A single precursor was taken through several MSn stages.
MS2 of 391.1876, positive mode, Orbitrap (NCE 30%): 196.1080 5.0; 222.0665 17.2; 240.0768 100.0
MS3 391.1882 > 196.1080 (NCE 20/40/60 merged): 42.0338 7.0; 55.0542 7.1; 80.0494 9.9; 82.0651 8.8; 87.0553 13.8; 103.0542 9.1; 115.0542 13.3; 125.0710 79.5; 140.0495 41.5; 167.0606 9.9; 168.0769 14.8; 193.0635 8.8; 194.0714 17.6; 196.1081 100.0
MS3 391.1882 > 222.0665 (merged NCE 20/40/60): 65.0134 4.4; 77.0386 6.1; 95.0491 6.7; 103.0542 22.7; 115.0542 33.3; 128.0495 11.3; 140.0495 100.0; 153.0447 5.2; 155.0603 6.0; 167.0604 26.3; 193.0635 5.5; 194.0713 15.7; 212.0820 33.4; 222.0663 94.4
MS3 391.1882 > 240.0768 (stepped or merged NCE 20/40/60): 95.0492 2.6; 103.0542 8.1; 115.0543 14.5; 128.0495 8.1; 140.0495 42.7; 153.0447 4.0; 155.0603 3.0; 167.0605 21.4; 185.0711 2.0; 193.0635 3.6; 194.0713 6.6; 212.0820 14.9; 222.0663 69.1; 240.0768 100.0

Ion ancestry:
C21H23N6O2+ -(C12H9N3)-> C9H14N3O2+
C21H23N6O2+ -(C8H15N3O)-> C13H8N3O+
adduct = [M+H]+
formula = C21H22N6O2
smiles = O=C(c1cnn2c(-c3ccccc3)ccnc12)N1CCC(N2CCNC2=O)CC1
